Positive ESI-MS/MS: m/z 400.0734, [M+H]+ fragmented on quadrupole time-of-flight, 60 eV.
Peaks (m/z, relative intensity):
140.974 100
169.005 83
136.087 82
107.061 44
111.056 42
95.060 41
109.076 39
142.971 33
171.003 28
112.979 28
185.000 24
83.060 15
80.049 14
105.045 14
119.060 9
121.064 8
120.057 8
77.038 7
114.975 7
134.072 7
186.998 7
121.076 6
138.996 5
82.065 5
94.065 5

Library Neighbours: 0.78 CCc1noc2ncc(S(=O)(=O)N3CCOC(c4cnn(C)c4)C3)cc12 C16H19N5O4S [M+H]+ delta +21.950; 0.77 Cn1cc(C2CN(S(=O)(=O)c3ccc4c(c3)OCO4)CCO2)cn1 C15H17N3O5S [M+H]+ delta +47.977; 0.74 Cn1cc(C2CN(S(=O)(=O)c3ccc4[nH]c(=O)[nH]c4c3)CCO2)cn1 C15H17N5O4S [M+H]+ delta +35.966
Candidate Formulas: C16H18ClN3O5S (+1.4 ppm), C13H25Cl2F2NO2S2 (-2.7 ppm), C10H18F4N3O5PS (+5.1 ppm), C16H17NO9S (+9.3 ppm); 207 CHNOPSFCl formulas within 10 ppm
Formula: C16H18ClN3O5S
Smiles: Clc1cc2c(cc1S(=O)(=O)N1CCOC(c3cnn(C)c3)C1)OCCO2
